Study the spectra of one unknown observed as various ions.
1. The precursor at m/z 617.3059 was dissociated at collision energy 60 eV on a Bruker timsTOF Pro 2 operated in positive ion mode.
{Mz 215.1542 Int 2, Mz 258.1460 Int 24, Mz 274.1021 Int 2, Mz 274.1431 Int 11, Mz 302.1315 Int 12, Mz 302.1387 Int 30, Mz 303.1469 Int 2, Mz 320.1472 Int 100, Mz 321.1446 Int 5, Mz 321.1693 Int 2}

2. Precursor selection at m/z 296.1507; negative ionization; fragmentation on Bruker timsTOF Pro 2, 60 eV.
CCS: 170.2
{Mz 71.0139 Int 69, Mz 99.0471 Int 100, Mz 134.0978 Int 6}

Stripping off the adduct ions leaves 297.1583 from 617.3059 as [2M+Na]+; 297.1580 from 296.1507 as [M-H]-.
Q: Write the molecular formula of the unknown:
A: C15H23NO5
Q: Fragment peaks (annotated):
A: from the [2M+Na]+ precursor, 320.1472 C15H23NNaO5+, 258.1460 C14H21NNaO2+
Q: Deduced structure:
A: O=C(OC1CCC1)N1CCCC(O)(C2(C(=O)O)CCC2)C1
